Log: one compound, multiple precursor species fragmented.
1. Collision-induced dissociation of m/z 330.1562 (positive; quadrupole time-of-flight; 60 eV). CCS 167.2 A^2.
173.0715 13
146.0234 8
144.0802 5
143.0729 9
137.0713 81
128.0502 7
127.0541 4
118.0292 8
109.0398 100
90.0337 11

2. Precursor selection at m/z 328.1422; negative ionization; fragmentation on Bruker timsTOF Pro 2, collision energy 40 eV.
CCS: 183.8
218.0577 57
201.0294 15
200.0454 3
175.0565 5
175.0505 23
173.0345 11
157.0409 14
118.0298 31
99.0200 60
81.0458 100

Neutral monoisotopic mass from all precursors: 329.1489 from 330.1562 as [M+H]+; 329.1495 from 328.1422 as [M-H]-.
FORMULA: C16H19N5O3
FRAGMENTS: from the [M+H]+ precursor, 146.0234 C8H4NO2+, 137.0713 C7H9N2O+, 118.0292 C7H4NO+, 109.0398 C5H5N2O+, 90.0337 C6H4N+
SMILES: CCn1nc(C)cc1C(=O)Nc1cccc(C(=O)NCC(N)=O)c1
NAME: N-{3-[(carbamoylmethyl)carbamoyl]phenyl}-1-ethyl-3-methyl-1H-pyrazole-5-carboxamide
